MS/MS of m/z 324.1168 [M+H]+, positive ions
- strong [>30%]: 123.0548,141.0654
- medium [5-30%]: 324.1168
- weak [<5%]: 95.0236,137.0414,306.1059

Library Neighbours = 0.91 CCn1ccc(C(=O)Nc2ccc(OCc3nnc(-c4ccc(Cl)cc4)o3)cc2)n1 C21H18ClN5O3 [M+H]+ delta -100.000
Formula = C18H17N3OS
Precursor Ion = C18H18N3OS+
Fragments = 306.1059 C18H16N3S+; 123.0548 C6H7N2O+
Neutral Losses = H2O (water) to 306.1059
Smiles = CCn1ccc(C(=O)Nc2ccccc2Sc2ccccc2)n1
Instrument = Orbitrap ID-X
Collision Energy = NCE 20
